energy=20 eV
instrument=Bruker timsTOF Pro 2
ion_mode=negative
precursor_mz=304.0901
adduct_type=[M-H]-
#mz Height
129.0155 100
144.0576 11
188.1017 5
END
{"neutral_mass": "305.0976", "formula": "C15H13F2N3O2", "precursor_ion": "C15H12F2N3O2-", "smiles": "c1(NCC(O)COc2ccc(F)c(F)c2)ccc(C#N)cn1"}
